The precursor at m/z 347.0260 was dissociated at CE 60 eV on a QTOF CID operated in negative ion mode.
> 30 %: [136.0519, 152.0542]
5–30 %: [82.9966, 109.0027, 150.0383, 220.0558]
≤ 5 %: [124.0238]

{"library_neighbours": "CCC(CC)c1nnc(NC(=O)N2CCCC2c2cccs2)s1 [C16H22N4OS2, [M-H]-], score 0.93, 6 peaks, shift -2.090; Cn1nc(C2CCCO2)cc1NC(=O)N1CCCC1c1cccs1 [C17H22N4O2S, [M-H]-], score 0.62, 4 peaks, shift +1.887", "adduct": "[M-H]-", "formula": "C12H11F3N4OS2", "groups": "urea; pyrrolidine; thiophene; trifluoromethyl", "name": "2-(thiophen-2-yl)-N-[5-(trifluoromethyl)-1,3,4-thiadiazol-2-yl]pyrrolidine-1-carboxamide", "smiles": "N(C(=O)N1CCCC1c1cccs1)c1nnc(C(F)(F)F)s1"}
